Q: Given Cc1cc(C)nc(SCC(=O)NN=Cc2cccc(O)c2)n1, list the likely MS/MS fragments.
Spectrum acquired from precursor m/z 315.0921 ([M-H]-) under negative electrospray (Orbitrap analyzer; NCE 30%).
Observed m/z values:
s [> 30 %]: [135.0558 [C7H7N2O-], 179.0277 [C8H7N2OS-], 241.1087]
m [5–30 %]: [118.0293 [C7H4NO-], 139.0329 [C6H7N2S-], 213.1026]
w [≤ 5 %]: [72.9748 [C2HOS-], 119.0371, 122.0718, 196.0542 [C8H10N3OS-], 315.0911 [C15H15N4O2S-]]
